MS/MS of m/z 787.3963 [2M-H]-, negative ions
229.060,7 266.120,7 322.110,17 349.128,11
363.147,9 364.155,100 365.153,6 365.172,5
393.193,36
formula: C22H26N4O3
smiles: CCOc1cc2c(c3[nH]c(C(=O)NCc4ccc(N(C)C)nc4)cc13)OC(C)C2
instrument: Bruker timsTOF Pro 2
collision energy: 60 eV
ccs: 276.2
